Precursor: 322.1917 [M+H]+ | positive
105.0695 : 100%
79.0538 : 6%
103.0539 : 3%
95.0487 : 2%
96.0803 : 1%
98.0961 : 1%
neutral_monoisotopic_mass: 321.1841. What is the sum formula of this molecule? C20H23N3O. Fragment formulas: 105.0695 C8H9+; 79.0538 C6H7+. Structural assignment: Cc1ccccc1CN1CCCC(COc2cc(C#N)ccn2)C1. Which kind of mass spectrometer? Orbitrap ID-X. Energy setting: NCE 60.
